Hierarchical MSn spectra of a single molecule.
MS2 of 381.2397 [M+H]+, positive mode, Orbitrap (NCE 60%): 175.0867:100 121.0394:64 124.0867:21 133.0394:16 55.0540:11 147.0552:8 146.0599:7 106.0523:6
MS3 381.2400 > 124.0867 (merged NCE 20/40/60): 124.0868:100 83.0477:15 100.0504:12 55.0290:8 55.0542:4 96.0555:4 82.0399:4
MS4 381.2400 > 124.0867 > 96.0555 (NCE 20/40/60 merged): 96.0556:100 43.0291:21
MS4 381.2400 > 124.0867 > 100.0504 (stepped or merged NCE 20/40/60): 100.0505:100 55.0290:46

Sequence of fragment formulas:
C21H29N6O+ -(C15H19N3O)-> C6H10N3+ -(C2H4)-> C4H6N3+
{"formula": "C21H28N6O", "smiles": "O=C(c1ccc(NCC2CC2)nc1)N1CCCCC1c1nnc2n1CCCC2"}
